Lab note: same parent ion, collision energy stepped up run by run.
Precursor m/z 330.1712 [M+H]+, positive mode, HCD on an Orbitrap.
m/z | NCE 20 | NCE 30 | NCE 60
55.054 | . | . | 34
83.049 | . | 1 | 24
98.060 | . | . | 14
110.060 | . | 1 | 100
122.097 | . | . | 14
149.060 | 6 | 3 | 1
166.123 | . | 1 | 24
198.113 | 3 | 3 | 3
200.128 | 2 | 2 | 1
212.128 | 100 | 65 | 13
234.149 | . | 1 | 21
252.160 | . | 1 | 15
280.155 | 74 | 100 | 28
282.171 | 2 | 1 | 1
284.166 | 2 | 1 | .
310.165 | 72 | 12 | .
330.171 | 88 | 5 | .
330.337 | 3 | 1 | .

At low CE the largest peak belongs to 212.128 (C11H18NO3+); by high CE, 110.060 (C6H8NO+) is largest.
{"fragments": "310.165 C16H24NO5+, 280.155 C15H22NO4+, 252.160 C14H22NO3+, 212.128 C11H18NO3+, 166.123 C10H16NO+, 122.097 C8H12N+, 110.060 C6H8NO+, 98.060 C5H8NO+", "formula": "C16H24FNO5", "name": "(2R,5S)-5-[1-(4-fluorooxane-4-carbonyl)piperidin-4-yl]oxolane-2-carboxylic acid", "smiles": "O=C(O)C1CCC(C2CCN(C(=O)C3(F)CCOCC3)CC2)O1"}
